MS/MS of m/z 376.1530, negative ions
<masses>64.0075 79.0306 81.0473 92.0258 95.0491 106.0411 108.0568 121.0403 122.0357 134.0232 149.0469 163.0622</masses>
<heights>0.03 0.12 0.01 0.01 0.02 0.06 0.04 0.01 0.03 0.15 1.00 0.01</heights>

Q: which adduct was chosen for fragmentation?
[M-H]-
Neutral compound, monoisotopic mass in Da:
377.1600
Possible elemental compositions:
C19H19N7O2 (+0.7 ppm), C16H23ClF3N5 (+2.3 ppm), C13H29FNO8P (-3.2 ppm), C15H27ClF3NO4 (+5.8 ppm), C16H28ClF4NS (+9.5 ppm); 86 CHNOPSFCl formulas within 10 ppm
What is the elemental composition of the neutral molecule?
C19H19N7O2
What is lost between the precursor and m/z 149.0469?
C13H13N3O
What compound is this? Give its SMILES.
Cc1cc(NC(=O)Cn2cnc3c(cnn3C)c2=O)n(Cc2ccccc2)n1
Instrument:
Bruker timsTOF Pro 2
Collision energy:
60 eV
Collision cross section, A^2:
190.1
